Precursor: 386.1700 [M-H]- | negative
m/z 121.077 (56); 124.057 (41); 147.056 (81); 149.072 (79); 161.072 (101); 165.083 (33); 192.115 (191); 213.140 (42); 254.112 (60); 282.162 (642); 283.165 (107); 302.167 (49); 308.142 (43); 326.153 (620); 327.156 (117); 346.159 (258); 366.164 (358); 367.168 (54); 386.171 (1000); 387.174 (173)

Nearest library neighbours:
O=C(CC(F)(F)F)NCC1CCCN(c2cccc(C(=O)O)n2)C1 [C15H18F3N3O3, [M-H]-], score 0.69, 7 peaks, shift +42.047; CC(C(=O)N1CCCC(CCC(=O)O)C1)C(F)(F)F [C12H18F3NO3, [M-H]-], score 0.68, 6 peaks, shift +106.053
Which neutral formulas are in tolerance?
C18H24F3N3O3 (+0.8 ppm), C14H34N3O3PS2 (-1.7 ppm), C23H30ClNS (-3.8 ppm), C12H29N5O7S (-3.9 ppm), C18H30NO6P (-9.8 ppm); 80 CHNOPSFCl formulas within 10 ppm
Which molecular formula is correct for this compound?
C18H24F3N3O3
Major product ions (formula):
366.164 C18H22F2N3O3-; 346.159 C18H21FN3O3-; 326.153 C18H20N3O3-
What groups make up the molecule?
carboxylic acid, amide, pyrazole, trifluoromethyl
2D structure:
C12CC(C(=O)O)CC1CC2NC(=O)C(C)c1c(C)nn(CC(F)(F)F)c1C
MS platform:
Bruker timsTOF Pro 2
CE:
stepped 20/40/60 eV
CCS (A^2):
185.6
